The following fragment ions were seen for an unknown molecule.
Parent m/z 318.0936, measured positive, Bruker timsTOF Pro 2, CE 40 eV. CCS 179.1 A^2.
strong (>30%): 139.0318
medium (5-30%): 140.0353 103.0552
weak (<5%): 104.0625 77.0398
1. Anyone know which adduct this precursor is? [M+H]+
2. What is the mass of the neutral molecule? 317.0852
3. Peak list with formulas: 139.0318 C8H8Cl+, 103.0552 C8H7+
4. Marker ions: 77.0398 = phenyl
5. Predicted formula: C14H20ClNO3S
6. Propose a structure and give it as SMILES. Cc1cc(Cl)ccc1CNCC1(O)CCS(=O)(=O)CC1
